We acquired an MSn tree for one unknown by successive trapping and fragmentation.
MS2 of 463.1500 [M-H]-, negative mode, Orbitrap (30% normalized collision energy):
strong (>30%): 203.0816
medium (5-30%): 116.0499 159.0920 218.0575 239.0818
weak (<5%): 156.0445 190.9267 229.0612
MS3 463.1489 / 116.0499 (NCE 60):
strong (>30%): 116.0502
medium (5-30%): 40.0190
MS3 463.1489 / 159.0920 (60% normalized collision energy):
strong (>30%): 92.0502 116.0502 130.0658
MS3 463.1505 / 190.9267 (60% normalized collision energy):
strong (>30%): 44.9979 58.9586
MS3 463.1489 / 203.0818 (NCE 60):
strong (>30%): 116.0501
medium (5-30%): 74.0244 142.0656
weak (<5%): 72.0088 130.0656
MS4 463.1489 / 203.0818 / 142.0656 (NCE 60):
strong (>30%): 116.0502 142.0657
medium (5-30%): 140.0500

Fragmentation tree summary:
C25H23N2O7-, minus C17H17NO7 gives C8H6N-
C25H23N2O7-, minus C15H12O7 gives C10H11N2-
C25H23N2O7-, minus C14H12O5 gives C11H11N2O2-, minus CH3NO2 gives C10H8N-
FORMULA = C25H24N2O7
SMILES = COc1cc2oc(=O)c(CC(=O)NC(Cc3c[nH]c4ccccc34)C(=O)O)c(C)c2cc1OC
